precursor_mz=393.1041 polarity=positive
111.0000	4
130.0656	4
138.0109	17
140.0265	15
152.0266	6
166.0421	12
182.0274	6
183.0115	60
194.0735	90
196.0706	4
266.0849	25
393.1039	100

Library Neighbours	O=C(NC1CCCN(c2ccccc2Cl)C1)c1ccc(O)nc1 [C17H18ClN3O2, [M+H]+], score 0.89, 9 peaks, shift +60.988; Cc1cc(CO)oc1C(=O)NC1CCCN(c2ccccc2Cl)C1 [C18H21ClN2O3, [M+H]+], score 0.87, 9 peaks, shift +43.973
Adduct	[M+H]+
Formula	C19H21ClN2O3S
Smiles	c1ccc(Cl)c(N2CCCC(NC(=O)c3ccccc3S(C)(=O)=O)C2)c1
Instrument	Bruker timsTOF Pro 2
Collision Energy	20/40/60 eV combined
Ccs	184.7
